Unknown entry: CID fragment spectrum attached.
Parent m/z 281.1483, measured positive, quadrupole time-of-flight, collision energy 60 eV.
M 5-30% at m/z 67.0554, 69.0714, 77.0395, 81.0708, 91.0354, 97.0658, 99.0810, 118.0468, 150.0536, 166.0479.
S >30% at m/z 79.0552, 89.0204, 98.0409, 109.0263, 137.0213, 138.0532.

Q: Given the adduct [M+H]+, what is the neutral mass? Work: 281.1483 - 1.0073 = 280.1410 Da.
17 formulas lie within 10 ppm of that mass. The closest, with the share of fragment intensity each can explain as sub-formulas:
C8H21N6O3P -0.9 ppm, 64%
C12H19F3N2O2 +4.1 ppm, 100%
C14H20N2O4 -4.6 ppm, 70%
C10H16N8O2 +5.0 ppm, 87%
C15H18F2N2O +8.2 ppm, 64%
Peak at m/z 91.0354: consistent with C4H5F2+ from C12H19F3N2O2, impossible for C10H16N8O2.
Highest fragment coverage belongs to C12H19F3N2O2, which deviates by +4.1 ppm and has RDBE 3.
Explained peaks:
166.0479 C6H7F3NO+, loss of C6H13NO
138.0532 C5H7F3N+, loss of C7H13NO2
137.0213 C5H4F3O+, loss of C7H16N2O
109.0263 C4H4F3+, loss of C8H16N2O2
99.0810 C6H11O+, loss of C6H9F3N2O
89.0204 C4H3F2+, loss of C8H17FN2O2
81.0708 C6H9+, loss of C6H11F3N2O2
Assign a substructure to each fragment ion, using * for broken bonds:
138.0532 *C1CN(*)CC1C(F)(F)F
99.0810 *CC1CCOCC1
So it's NC(=O)C1CN(CC2CCOCC2)CC1C(F)(F)F, which fits C12H19F3N2O2.
